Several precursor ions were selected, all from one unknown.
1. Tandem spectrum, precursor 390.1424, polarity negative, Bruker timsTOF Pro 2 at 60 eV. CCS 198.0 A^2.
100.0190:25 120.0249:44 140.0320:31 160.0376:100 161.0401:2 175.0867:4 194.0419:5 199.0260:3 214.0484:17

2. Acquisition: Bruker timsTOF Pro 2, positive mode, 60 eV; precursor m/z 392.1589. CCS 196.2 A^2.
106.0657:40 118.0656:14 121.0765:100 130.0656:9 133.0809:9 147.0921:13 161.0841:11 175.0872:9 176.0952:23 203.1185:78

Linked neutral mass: 391.1497 from 390.1424 as [M-H]-; 391.1516 from 392.1589 as [M+H]+
Formula: C20H20F3N3O2
Fragments: from the [M-H]- precursor, 214.0484 C10H7F3NO-, 160.0376 C7H5F3N-, 140.0320 C7H4F2N-, 120.0249 C7H3FN-, 100.0190 C7H2N-
Smiles: CC(Nc1ccc(N2CCCC2=O)cc1)C(=O)Nc1ccccc1C(F)(F)F
Name: 2-{[4-(2-oxopyrrolidin-1-yl)phenyl]amino}-N-[2-(trifluoromethyl)phenyl]propanamide
